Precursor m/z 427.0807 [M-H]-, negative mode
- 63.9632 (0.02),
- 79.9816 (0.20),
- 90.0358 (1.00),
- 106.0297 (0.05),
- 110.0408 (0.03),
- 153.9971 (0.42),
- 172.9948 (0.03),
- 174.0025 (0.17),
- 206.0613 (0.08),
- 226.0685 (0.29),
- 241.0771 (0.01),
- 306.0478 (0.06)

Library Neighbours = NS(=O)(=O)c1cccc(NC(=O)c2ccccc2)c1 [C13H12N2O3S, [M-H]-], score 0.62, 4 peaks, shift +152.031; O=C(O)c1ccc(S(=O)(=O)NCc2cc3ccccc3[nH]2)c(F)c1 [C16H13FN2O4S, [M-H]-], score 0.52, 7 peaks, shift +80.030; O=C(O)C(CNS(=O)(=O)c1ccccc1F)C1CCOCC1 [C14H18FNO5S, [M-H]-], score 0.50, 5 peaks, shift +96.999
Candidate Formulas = C14H24ClF3O7S (-0.8 ppm), C18H21FN2O5S2 (+0.9 ppm), C13H22ClN4O8P (+3.7 ppm), C18H13F5N4O3 (-6.6 ppm); 308 CHNOPSFCl formulas within 10 ppm
Formula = C18H21FN2O5S2
Fragments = 206.0613 C14H8NO-; 153.9971 C6H4NO2S-; 79.9816 H2NO2S-
Smiles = CC(C)(C)S(=O)(=O)Cc1cccc(NC(=O)c2ccc(S(N)(=O)=O)c(F)c2)c1
Instrument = Bruker timsTOF Pro 2
Collision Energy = 60 eV
Ccs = 203.2
